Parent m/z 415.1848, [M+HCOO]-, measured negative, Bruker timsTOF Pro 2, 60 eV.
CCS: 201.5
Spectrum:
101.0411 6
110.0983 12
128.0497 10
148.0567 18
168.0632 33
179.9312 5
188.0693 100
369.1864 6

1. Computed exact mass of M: 370.1868
2. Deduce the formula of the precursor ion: C20H26F3N2O4-
3. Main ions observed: 188.0693 C9H9F3N-; 168.0632 C9H8F2N-; 148.0567 C9H7FN-; 128.0497 C9H6N-; 110.0983 C7H12N-
4. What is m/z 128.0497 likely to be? C9H6N-
5. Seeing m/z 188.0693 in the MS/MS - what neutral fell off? C11H17NO4
6. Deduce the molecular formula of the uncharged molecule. C19H25F3N2O2
7. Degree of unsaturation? 7
8. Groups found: amide, tertiary amine, benzene ring, morpholine, trifluoromethyl
9. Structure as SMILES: O=C(Nc1cccc(CCC(F)(F)F)c1)C1COCCN1C1CCCC1
